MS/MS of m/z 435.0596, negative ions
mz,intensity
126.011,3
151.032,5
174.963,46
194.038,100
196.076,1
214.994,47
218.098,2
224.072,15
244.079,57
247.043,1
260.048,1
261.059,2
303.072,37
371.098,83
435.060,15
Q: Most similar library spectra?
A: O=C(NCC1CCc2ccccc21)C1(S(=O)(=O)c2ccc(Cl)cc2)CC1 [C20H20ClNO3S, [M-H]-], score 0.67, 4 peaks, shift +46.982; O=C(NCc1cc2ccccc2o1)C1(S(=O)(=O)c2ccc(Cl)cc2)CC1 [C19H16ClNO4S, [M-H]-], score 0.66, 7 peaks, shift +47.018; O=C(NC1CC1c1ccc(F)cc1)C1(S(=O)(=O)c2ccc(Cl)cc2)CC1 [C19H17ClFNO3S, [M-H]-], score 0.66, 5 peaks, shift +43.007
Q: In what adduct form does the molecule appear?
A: [M-H]-
Q: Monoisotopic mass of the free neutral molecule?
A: 436.0660
Q: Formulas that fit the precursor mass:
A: C10H18F6N4O4S2 (-1.1 ppm), C20H18ClFN2O4S (+2.0 ppm), C16H8F4N8O3 (+3.0 ppm); 352 CHNOPSFCl formulas within 10 ppm
Q: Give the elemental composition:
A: C20H18ClFN2O4S
Q: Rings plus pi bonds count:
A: 12
Q: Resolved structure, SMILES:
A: O=C1CC(NC(=O)C2(S(=O)(=O)c3ccc(Cl)cc3)CC2)CN1c1ccccc1F
Q: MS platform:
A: Bruker timsTOF Pro 2
Q: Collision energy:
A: 20 eV
Q: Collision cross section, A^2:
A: 194.4
